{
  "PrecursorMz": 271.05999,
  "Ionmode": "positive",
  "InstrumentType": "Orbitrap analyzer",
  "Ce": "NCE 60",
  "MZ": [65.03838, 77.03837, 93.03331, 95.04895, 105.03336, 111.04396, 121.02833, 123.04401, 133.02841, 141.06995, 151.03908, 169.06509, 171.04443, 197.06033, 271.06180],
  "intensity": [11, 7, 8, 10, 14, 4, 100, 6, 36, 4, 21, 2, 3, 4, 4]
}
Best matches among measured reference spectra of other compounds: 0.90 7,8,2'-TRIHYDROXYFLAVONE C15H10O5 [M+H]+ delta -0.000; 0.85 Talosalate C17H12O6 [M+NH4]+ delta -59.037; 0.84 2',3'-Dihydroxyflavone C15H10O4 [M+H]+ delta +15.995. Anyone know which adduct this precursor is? [M+H]+. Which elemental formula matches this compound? C15H10O5. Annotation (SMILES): O=c1cc(-c2ccc(O)c(O)c2O)oc2ccccc12. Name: 2-D08.
